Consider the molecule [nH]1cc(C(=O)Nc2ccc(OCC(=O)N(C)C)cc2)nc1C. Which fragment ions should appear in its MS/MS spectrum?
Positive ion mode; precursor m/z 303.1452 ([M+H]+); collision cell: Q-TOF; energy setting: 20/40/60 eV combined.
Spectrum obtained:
81.0447:12 (C4H5N2+)
108.0445:2 (C6H6NO+)
109.0398:100 (C5H5N2O+)
122.0605:5 (C7H8NO+)
195.1135:20 (C10H15N2O2+)
217.0842:3
285.1347:3 (C15H17N4O2+)
303.1455:23 (C15H19N4O3+)
